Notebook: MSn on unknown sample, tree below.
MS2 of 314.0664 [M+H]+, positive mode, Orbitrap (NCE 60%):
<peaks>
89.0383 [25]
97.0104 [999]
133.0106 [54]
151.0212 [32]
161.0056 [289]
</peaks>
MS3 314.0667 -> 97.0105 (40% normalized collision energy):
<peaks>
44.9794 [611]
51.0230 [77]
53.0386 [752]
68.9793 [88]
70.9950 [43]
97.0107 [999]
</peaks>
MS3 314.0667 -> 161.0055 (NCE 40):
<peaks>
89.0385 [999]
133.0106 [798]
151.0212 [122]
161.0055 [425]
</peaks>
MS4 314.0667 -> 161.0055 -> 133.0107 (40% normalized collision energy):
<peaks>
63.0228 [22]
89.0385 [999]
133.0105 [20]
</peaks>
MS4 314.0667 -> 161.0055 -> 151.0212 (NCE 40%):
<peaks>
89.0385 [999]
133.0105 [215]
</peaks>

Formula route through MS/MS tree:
C17H16NOS2+ -(C12H11NOS)-> C5H5S+
C17H16NOS2+ -(C8H11NS)-> C9H5OS+ -(CO)-> C8H5S+
Question: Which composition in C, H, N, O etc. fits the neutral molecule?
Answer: C17H15NOS2
Question: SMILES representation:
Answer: O=C(c1cc2ccccc2s1)N(Cc1ccsc1)C1CC1
